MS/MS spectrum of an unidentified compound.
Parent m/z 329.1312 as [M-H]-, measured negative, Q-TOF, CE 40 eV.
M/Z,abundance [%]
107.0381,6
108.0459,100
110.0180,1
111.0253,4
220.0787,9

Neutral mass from [M-H]-: 329.1312 + 1.0073 = 330.1385 Da.
formula_candidates=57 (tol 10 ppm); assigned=C18H19FN2O3; error=+1.5 ppm; rdbe=10
Interpreting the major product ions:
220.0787 C12H11FNO2-, loss of C6H7NO
111.0253 C6H4FO-, loss of C12H14N2O2
108.0459 C6H6NO-, loss of C12H12FNO2
107.0381 C6H5NO-, loss of C12H13FNO2
On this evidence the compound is 2-fluoro-6-{4-[(3-methylpyridin-4-yl)oxy]piperidine-1-carbonyl}phenol (C18H19FN2O3), SMILES Cc1cnccc1OC1CCN(C(=O)c2cccc(F)c2O)CC1.
